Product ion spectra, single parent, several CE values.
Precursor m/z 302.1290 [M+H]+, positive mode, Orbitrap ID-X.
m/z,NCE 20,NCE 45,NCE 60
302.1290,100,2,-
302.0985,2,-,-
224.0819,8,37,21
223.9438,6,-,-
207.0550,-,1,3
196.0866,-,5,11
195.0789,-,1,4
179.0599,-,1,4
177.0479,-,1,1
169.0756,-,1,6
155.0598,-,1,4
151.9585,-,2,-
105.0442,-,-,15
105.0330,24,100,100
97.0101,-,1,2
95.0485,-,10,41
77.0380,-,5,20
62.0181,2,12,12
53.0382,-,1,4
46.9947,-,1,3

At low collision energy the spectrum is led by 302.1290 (C19H16N3O+); at high energy, 105.0330 (C7H5O+) takes over.
1. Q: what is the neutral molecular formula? C19H15N3O
2. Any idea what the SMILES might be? Cc1c(C#N)c(N)c(C(=O)c2ccccc2)n1-c1ccccc1
